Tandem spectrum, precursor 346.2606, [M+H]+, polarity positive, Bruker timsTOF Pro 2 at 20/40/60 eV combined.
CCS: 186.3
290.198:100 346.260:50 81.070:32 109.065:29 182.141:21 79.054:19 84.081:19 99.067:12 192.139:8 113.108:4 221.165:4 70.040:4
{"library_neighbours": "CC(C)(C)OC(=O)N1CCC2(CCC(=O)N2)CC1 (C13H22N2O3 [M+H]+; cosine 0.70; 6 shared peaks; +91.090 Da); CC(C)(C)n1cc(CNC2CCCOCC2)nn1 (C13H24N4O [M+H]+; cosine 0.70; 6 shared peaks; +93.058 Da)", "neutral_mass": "345.2529", "formula": "C19H31N5O", "fragments": "290.198 C15H24N5O+; 182.141 C8H16N5+; 109.065 C7H9O+; 81.070 C6H9+; 79.054 C6H7+", "groups": "amide, secondary amine, piperidine", "smiles": "CC(C)(C)n1ncnc1CNC1CCN(C(=O)C2CC23CCC3)CC1"}
